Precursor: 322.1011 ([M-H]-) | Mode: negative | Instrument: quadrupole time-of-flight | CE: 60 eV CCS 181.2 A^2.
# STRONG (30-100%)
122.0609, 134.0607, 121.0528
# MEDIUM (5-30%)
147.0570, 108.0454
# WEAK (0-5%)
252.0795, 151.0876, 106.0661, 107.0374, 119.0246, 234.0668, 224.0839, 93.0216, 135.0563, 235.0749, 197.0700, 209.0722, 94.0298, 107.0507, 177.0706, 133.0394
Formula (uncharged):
C15H15F2N3O3
Q: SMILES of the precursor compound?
c1(C)c[nH]c(CNC(=O)c2ccc(OC(F)F)cn2)c(C)c1=O
